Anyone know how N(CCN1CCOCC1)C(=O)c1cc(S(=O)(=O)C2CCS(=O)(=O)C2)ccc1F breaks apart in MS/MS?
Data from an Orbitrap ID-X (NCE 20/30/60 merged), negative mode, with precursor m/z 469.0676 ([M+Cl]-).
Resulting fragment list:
41.9979  88 <CNO->
95.0294  230
119.0161  115
182.9775  145
251.1181  126
315.0807  1000
338.9976  129
469.0667  573
